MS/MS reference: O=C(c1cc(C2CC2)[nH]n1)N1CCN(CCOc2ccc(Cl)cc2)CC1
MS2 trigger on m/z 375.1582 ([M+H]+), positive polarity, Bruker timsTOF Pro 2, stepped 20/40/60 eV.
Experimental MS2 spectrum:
77.039 = 8 (C6H5+)
134.073 = 4
135.056 = 46 (C7H7N2O+)
178.098 = 13 (C9H12N3O+)
204.114 = 12 (C11H14N3O+)
241.111 = 7 (C12H18ClN2O+)
332.117 = 23 (C17H19ClN3O2+)
375.160 = 100 (C19H24ClN4O2+)
Ion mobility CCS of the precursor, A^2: 200.0
